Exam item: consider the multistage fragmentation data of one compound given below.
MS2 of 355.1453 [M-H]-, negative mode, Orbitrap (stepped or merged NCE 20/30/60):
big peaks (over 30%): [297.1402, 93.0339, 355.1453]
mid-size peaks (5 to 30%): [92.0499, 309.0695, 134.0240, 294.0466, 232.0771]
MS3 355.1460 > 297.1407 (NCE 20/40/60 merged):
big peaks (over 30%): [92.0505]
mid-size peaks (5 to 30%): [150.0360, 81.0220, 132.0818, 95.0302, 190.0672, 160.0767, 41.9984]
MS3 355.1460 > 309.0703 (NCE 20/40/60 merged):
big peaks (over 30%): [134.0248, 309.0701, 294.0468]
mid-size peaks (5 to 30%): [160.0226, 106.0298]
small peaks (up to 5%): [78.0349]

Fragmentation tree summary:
C20H20FN2O3- -(C2H2O2)-> C18H18FN2O-
C20H20FN2O3- -(C3H10)-> C17H10FN2O3-
Formula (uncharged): C20H21FN2O3. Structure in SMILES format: O=C(COc1ccccc1)NCC1CC(=O)N(Cc2ccc(F)cc2)C1.
